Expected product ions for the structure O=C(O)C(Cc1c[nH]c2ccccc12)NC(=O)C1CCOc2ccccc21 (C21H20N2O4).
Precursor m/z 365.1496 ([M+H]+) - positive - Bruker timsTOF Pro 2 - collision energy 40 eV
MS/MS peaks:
79.0549 [3] / 105.0706 [34] / 118.0656 [3] / 130.0659 [12] / 132.0819 [8] / 133.0657 [100] / 142.0664 [3] / 144.0816 [6] / 146.0609 [18] / 159.0924 [25] / 170.0608 [7] / 188.0717 [22]
